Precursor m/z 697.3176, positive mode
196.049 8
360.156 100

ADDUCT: [2M+Na]+
FORMULA: C17H19N7O
GROUPS: urea, pyridine, piperazine, imidazole, pyrimidine
SMILES: c1(CNC(=O)N2CCN(c3ncccn3)CC2)cn2ccccc2n1
INSTRUMENT: Bruker timsTOF Pro 2
COLLISION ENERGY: stepped 20/40/60 eV
CCS: 260.2
